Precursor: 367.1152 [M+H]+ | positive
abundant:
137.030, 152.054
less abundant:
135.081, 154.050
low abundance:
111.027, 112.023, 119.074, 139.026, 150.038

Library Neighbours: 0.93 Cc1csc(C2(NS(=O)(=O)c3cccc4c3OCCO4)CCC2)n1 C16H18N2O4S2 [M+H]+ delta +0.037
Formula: C17H22N2O3S2
Smiles: COc1cc(C)c(S(=O)(=O)NC2(c3nc(C)cs3)CCC2)cc1C
Name: 4-methoxy-2,5-dimethyl-N-[1-(4-methyl-1,3-thiazol-2-yl)cyclobutyl]benzene-1-sulfonamide
Instrument: Bruker timsTOF Pro 2
Collision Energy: 40 eV
Ccs: 185.2
